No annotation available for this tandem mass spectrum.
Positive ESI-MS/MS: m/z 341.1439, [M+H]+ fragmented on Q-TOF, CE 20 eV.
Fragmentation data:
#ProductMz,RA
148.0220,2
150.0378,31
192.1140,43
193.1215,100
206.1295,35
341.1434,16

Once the [M+H]+ adduct is accounted for, M = 341.1439 - 1.0073 = 340.1366 Da.
10 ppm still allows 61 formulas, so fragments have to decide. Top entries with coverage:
C18H26ClO2P +2.1 ppm, 100%
C18H20N4OS +2.5 ppm, 100%
C10H16N10O4 +3.0 ppm, 100%
C14H20N4O6 -4.9 ppm, 100%
Fragment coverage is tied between C18H20N4OS and C10H16N10O4; the assignment is C18H20N4OS (+2.5 ppm, RDBE 11).
Assigned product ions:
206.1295 C11H16N3O+, loss of C7H5NS
193.1215 C10H15N3O+, loss of C8H6NS
192.1140 C10H14N3O+, loss of C8H7NS
150.0378 C8H8NS+, loss of C10H13N3O
Note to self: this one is CCCn1nc2c(cc1=O)CN(Cc1nc3ccccc3s1)CC2, C18H20N4OS.
